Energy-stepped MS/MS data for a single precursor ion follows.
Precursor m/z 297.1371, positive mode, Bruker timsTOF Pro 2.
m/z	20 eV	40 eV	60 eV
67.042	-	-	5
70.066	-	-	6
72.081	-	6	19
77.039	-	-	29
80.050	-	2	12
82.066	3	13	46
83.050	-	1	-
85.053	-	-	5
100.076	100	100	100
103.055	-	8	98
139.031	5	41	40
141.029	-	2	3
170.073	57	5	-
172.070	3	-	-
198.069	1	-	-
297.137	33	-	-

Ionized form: [M+H]+. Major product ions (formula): 170.073 C9H13ClN+, 139.031 C8H8Cl+, 103.055 C8H7+, 100.076 C5H10NO+, 82.066 C5H8N+, 80.050 C5H6N+, 77.039 C6H5+, 72.081 C4H10N+. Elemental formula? C15H21ClN2O2. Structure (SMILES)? CC1OCCNC1C(=O)N(C)CCc1ccc(Cl)cc1.
